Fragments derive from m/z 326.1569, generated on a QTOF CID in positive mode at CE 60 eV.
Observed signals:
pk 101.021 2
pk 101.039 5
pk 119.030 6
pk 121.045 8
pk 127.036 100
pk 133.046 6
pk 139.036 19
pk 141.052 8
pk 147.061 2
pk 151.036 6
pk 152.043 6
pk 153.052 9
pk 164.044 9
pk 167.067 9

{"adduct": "[M+H]+", "formula": "C17H21F2NO3", "smiles": "CC1CN(C(=O)C2(c3ccc(F)cc3F)CCOCC2)CCO1"}
